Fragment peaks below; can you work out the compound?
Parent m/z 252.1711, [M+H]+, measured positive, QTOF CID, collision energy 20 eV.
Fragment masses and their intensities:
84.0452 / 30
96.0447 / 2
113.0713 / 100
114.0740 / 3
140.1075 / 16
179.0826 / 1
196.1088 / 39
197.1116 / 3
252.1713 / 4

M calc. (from [M+H]+): 252.1711 - 1.0073 = 251.1638 Da
Formula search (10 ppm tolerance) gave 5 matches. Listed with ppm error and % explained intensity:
C13H21N3O2 +1.8 ppm, 82%
C10H22FN3O3 -2.8 ppm, 0%
C11H26NO3P -4.8 ppm, 0%
C8H22ClN7 +5.2 ppm, 0%
C12H26ClNO2 -5.5 ppm, 0%
Taking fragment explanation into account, C13H21N3O2 ranks highest (+1.8 ppm; RDBE 5).
Product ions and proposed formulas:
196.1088 C9H14N3O2+, loss of butene (C4H8)
140.1075 C8H14NO+, loss of C5H8N2O
113.0713 C5H9N2O+, loss of C8H13NO
84.0452 C4H6NO+, loss of C9H16N2O
Substructure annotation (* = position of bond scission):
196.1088 *N1CC(NC(=O)N2CC(=C)C2)CC1=O
140.1075 *C1CC(=O)N(C(C)(C)C)C1
113.0713 *NC(=O)N1CC(=C)C1
84.0452 *C1CC(=O)N(*)C1
The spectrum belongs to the C13H21N3O2 compound C=C1CN(C(=O)NC2CC(=O)N(C(C)(C)C)C2)C1.
